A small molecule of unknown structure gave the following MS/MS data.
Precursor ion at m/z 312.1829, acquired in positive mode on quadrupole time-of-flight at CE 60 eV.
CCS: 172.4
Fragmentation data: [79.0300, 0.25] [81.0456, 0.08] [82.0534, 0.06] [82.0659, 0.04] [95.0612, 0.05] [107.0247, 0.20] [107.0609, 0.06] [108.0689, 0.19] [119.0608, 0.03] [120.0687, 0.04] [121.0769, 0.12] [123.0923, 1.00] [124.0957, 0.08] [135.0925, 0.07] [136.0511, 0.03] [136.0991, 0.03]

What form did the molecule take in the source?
[M+H]+
Formula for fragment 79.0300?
C4H3N2+
Suggest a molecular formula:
C17H21N5O
From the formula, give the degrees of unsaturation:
10
Give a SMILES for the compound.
CC1(C)CN(C(=O)c2cccnn2)C1c1nccn1CC1CC1
